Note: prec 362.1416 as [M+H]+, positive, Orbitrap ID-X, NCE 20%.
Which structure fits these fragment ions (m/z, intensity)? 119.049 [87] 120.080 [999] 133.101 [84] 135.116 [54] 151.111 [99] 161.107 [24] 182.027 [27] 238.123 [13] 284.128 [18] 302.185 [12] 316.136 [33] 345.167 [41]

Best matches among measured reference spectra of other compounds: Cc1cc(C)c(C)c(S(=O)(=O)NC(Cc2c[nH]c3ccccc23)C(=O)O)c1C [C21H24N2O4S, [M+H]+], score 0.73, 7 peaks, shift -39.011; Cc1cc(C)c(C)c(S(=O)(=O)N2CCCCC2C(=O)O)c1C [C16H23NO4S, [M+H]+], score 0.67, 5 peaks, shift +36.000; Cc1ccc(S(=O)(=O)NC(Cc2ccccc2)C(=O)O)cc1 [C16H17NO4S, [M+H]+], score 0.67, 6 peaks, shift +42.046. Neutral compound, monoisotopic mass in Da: 361.1348. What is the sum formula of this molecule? C19H23NO4S. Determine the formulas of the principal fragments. 316.136 C18H22NO2S+, 135.116 C10H15+, 133.101 C10H13+, 120.080 C8H10N+, 119.049 C8H7O+. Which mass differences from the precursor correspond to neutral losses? CH2O2 (formic acid (or H2O + CO)) to 316.136. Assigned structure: Cc1cc(C)c(C)c(S(=O)(=O)NC(Cc2ccccc2)C(=O)O)c1C.
